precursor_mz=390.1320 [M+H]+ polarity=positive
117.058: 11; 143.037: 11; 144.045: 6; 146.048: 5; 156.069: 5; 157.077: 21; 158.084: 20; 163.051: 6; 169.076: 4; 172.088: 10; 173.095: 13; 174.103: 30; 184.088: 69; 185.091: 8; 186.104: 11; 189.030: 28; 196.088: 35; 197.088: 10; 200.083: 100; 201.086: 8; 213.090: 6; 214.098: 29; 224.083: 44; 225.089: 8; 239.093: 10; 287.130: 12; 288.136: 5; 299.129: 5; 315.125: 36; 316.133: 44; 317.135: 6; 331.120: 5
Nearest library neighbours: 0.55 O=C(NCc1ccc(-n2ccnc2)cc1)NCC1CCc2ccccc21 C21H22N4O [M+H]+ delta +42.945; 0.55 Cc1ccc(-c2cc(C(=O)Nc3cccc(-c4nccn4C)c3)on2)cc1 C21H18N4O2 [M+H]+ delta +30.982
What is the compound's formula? C19H15N7O3
Label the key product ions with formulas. 316.133 C17H14N7+, 200.083 C11H10N3O+, 184.088 C11H10N3+
Suggested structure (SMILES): Cc1ccc(-c2ncc[nH]2)cc1NC(=O)c1cn(-c2cccc([N+](=O)[O-])c2)nn1
Compound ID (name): N-[5-(1H-imidazol-2-yl)-2-methylphenyl]-1-(3-nitrophenyl)-1H-1,2,3-triazole-4-carboxamide
Which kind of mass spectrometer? Bruker timsTOF Pro 2
CE: 40 eV
CCS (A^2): 205.2
